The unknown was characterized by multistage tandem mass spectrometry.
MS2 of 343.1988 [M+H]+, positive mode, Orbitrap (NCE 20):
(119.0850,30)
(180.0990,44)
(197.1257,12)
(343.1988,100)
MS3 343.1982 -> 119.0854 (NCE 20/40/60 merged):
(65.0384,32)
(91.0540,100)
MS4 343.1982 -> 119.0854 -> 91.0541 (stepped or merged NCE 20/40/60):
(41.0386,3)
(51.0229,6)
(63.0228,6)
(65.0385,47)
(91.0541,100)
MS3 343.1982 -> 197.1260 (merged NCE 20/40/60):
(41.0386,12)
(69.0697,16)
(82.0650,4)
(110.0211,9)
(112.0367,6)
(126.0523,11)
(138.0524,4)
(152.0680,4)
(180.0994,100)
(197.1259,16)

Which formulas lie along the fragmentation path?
C18H26F3N2O+ -(C9H15F3N2O)-> C9H11+ -(C2H4)-> C7H7+
C18H26F3N2O+ -(C10H10O)-> C8H16F3N2+
{"formula": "C18H25F3N2O", "smiles": "CCC(C(=O)NCC1CCN(CC(F)(F)F)CC1)c1ccccc1"}
